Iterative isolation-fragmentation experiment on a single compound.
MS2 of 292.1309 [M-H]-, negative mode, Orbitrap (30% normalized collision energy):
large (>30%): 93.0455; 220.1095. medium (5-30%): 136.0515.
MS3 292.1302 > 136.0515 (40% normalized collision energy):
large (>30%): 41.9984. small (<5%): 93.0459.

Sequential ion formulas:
C14H18N3O4- -(C8H12O3)-> C6H6N3O-
Q: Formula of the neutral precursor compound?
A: C14H19N3O4
Q: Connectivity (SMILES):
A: Cc1cc(C(=O)N(CCC(=O)O)CC2CCCO2)ncn1
